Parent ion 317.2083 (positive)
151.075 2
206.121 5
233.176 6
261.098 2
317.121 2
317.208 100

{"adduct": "[M+H]+", "candidate_formulas": "C16H24N6O (-0.4 ppm), C8H26ClFN10 (-1.3 ppm), C21H26F2 (+2.4 ppm), C13H25FN6O2 (-4.0 ppm), C15H28F4O2 (-4.8 ppm); 9 CHNOPSFCl formulas within 5 ppm", "formula": "C16H24N6O", "smiles": "c1(N2CCN(Cc3nc(C)no3)CC2)cc(C(C)(C)C)ncn1", "instrument": "Orbitrap ID-X", "collision_energy": "NCE 20"}
